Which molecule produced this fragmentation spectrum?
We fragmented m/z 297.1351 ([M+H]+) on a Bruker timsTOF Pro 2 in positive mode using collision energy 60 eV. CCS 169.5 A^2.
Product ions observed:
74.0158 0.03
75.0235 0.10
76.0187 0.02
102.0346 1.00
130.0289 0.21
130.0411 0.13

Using [M+H]+, the arithmetic 297.1351 - 1.0073 gives 296.1278 Da for M.
Of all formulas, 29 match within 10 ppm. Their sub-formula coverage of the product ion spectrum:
C9H16N10S -0.6 ppm, 100%
C16H16N4O2 +1.7 ppm, 100%
C11H17ClN8 +4.6 ppm, 100%
C14H15F3N4 +9.9 ppm, 100%
Both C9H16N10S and C16H16N4O2 rationalize the MS/MS pattern to the same extent, and the correct formula is C16H16N4O2 (+1.7 ppm, RDBE 11).
Formulas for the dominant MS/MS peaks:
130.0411 C7H4N3+, loss of C9H13NO2
130.0289 C8H4NO+, loss of C8H13N3O
102.0346 C7H4N+, loss of C9H13N3O2
75.0235 C6H3+, loss of C10H14N4O2
74.0158 C6H2+, loss of C10H15N4O2
Q: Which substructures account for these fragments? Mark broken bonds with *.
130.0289 *C(=O)c1ccc(C#N)cc1
102.0346 *c1ccc(C#N)cc1
75.0235 *c1ccc(*)cc1
74.0158 *c1ccc(*)cc1
Match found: C16H16N4O2 / N#Cc1ccc(C(=O)N2CCCCCC2c2ncon2)cc1
